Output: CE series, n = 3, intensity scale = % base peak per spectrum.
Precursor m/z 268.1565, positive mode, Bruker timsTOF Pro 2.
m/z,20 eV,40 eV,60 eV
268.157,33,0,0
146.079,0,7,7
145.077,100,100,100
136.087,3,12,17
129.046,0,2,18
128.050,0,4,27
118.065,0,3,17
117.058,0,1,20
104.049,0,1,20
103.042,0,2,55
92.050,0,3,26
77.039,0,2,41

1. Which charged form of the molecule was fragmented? [M+H]+
2. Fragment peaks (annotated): 145.077 C9H9N2+, 136.087 C7H10N3+, 129.046 C8H5N2+, 128.050 C9H6N+, 77.039 C6H5+
3. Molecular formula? C15H17N5
4. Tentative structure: Cc1ccnc(N(C)Cc2nc3ccccc3n2C)n1
